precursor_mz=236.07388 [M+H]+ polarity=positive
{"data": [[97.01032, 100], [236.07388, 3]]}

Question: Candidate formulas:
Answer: C12H13NO2S (-0.4 ppm), C6H12F3NO5 (-0.7 ppm), C10H7F2N5 (-1.5 ppm), C7H14ClN5S (+3.2 ppm), C9H11F2NO4 (+4.2 ppm)
Question: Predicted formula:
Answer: C12H13NO2S
Question: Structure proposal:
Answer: Cc1cc(C(=O)O)c(C)n1Cc1cccs1
Question: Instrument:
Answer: Orbitrap ID-X
Question: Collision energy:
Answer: NCE 20%
